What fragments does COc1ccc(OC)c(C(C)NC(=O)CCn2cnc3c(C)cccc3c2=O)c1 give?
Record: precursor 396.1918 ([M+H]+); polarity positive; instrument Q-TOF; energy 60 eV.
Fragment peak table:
[77.0400/7% C6H5+;79.0557/7% C6H7+;91.0551/4% C7H7+;103.0551/11% C8H7+;105.0708/25% C8H9+;107.0498/4% C7H7O+;120.0575/6%;135.0446/41% C8H7O2+;135.0813/7% C9H11O+;150.0681/100%;161.0717/17% C9H9N2O+;165.0918/23% C10H13O2+]
Collision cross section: 185.5
